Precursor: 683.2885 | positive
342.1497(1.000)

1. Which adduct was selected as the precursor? [2M+H]+
2. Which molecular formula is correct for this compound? C15H23N3O4S
3. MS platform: Bruker timsTOF Pro 2
4. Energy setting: 40 eV
5. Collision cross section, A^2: 247.3
